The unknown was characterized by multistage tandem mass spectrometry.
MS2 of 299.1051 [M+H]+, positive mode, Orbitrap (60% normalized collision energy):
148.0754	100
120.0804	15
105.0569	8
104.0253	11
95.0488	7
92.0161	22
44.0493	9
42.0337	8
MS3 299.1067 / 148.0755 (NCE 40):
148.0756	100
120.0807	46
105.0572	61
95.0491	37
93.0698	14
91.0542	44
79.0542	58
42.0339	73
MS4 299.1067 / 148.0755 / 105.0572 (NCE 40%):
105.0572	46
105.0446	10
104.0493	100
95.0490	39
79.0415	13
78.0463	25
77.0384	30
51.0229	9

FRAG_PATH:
C13H19N2O4S+, minus C4H9NO3S gives C9H10NO+, minus C2H3O gives C7H7N+
{"formula": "C13H18N2O4S", "smiles": "CN(C)S(=O)(=O)c1ccc(C(=O)N2CC(CO)C2)cc1"}
